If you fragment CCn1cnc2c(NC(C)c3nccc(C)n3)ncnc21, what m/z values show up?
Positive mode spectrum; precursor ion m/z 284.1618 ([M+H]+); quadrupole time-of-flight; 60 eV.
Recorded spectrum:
strong (>30%): 119.0356 121.0763 136.0622
medium (5-30%): 94.0411 93.0445 92.0244 68.0494 162.0773 109.0508 95.0604 135.0664
weak (<5%): 147.0668
